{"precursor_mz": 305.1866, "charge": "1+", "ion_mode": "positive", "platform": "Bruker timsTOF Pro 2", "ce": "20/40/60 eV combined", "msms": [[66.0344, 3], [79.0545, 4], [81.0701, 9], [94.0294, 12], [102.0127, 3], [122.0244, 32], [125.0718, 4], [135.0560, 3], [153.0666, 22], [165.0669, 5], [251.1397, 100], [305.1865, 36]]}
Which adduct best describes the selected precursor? [M+H]+
Candidate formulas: C17H24N2O3 (+2.1 ppm), C10H21FN8O2 (+7.1 ppm), C12H22F2N6O (-9.8 ppm); 15 CHNOPSFCl formulas within 10 ppm
What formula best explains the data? C17H24N2O3
For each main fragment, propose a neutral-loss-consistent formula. 251.1397 C13H19N2O3+, 165.0669 C8H9N2O2+, 153.0666 C7H9N2O2+, 125.0718 C6H9N2O+, 122.0244 C6H4NO2+, 94.0294 C5H4NO+, 81.0701 C6H9+, 79.0545 C6H7+
Detected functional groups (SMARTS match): amide, pyridine
Structure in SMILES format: CN(CC1CCCCO1)C(=O)c1ccnc(OC2CCC2)c1
